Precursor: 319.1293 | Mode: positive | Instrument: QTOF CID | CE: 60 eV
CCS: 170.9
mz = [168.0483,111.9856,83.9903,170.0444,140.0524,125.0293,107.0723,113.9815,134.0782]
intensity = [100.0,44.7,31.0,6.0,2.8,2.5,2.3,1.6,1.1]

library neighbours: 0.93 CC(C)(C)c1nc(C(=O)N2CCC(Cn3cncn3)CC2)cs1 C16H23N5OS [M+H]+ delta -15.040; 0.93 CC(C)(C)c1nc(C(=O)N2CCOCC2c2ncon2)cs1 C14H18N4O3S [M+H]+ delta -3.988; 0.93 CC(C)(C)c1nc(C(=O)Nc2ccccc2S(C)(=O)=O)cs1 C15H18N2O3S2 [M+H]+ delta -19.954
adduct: [M+H]+
formula: C14H20F2N2O2S
rdbe: 5
smiles: CC(C)(C)c1nc(C(=O)N2CCC(F)(F)C(CO)C2)cs1
